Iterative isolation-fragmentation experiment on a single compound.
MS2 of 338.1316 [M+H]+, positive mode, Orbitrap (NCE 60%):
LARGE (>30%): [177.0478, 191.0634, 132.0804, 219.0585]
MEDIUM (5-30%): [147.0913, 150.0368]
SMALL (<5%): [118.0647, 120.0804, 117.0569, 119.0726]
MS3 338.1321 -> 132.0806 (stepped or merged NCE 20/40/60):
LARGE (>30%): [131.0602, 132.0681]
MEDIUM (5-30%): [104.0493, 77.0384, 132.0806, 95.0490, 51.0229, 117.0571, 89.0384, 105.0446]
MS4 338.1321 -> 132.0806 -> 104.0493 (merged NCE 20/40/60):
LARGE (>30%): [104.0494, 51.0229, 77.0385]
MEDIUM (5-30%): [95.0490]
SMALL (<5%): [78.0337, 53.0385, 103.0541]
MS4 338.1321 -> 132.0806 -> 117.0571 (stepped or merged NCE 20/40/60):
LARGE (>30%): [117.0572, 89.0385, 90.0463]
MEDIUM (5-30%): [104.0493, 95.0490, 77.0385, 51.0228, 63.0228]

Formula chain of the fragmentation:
C19H20N3OS+ -(C10H10N2OS)-> C9H10N+ -(C2H4)-> C7H6N+
C19H20N3OS+ -(C10H10N2OS)-> C9H10N+ -(CH3)-> C8H7N+
1. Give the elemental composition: C19H19N3OS
2. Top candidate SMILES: Cc1cc2nc(SCC(=O)N3CCc4ccccc43)[nH]c2cc1C
